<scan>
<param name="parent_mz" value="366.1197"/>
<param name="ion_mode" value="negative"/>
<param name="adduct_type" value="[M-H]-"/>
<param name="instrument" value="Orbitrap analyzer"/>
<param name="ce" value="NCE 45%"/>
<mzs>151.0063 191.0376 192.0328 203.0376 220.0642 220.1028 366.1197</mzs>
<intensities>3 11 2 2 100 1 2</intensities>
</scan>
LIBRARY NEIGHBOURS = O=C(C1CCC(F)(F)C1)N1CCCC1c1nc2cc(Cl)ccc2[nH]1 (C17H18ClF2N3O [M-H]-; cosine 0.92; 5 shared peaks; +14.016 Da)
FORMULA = C18H20ClF2N3O
FRAGMENTS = 220.0642 C11H11ClN3-; 191.0376 C10H8ClN2-; 151.0063 C7H4ClN2-
SMILES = n1c(C2CCCN2C(=O)C2CCC(F)(F)CC2)[nH]c2cc(Cl)ccc12
